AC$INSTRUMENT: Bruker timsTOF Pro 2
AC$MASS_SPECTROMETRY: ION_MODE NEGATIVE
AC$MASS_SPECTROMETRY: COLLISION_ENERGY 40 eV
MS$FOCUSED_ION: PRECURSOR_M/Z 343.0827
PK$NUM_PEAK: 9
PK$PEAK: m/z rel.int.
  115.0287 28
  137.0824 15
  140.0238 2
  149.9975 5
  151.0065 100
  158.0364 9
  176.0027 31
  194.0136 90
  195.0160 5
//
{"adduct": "[M-H]-", "formula": "C14H13ClN8O", "groups": "amide; benzene ring; aryl chloride", "smiles": "O=C(NCc1nc(C2CC2)n[nH]1)c1ccc(-n2cnnn2)cc1Cl", "name": "2-chloro-N-[(3-cyclopropyl-1H-1,2,4-triazol-5-yl)methyl]-4-(1H-1,2,3,4-tetrazol-1-yl)benzamide"}
